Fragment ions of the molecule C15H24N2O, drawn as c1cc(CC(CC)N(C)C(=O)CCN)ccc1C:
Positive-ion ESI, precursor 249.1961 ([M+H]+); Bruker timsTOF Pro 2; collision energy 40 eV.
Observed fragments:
DOMINANT [over 30%]:
105.0704
INTERMEDIATE [5 to 30%]:
77.0392 / 79.0553
MINOR [up to 5%]:
103.0548
